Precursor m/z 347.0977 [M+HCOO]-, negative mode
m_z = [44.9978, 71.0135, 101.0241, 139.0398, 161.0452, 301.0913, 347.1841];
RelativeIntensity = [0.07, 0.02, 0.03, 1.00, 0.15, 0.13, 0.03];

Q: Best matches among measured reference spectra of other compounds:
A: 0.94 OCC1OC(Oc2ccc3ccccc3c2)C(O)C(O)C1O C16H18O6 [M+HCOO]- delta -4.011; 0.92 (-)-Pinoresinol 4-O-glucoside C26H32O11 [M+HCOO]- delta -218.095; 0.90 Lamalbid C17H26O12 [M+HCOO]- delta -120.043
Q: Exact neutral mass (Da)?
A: 302.1002
Q: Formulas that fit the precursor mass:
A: C13H18O8 (-2.2 ppm), C12H21F3OS2 (+3.0 ppm), C11H18ClF3N2O2 (-4.6 ppm); 23 CHNOPSFCl formulas within 5 ppm
Q: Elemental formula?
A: C13H18O8
Q: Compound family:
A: Organic oxygen compounds > Organooxygen compounds > Carbohydrates and carbohydrate conjugates
Q: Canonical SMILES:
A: COc1cc(O)cc(OC2OC(CO)C(O)C(O)C2O)c1
Q: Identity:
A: 3-methoxy-5-hydroxyphenol-1-O-beta-d-glucopyranoside
Q: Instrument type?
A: Orbitrap ID-X
Q: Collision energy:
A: NCE 20%
